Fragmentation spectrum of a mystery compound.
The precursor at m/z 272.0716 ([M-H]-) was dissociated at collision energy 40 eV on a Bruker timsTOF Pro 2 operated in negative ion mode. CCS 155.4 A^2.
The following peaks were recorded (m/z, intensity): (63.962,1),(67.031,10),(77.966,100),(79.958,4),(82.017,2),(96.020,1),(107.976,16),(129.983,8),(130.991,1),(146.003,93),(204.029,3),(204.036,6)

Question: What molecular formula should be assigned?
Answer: C10H15N3O4S
Question: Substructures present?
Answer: carboxylic acid, sulfonamide, imidazole
Question: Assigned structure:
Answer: O=C(O)C1(CNS(=O)(=O)c2c[nH]cn2)CCCC1
